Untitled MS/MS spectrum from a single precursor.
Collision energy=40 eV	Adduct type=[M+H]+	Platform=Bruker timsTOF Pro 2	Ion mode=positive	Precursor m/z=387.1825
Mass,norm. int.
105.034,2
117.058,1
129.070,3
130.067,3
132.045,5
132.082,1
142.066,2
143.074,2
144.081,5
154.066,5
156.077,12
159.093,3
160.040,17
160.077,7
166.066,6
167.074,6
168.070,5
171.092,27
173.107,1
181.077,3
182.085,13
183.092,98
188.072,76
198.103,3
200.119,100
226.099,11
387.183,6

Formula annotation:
C23H22N4O2
Hydrogen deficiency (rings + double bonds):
15
Proposed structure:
c1cc(OCC)cc2[nH]c(C(=O)N3CCc4c(cnn4-c4ccccc4)C3)cc12
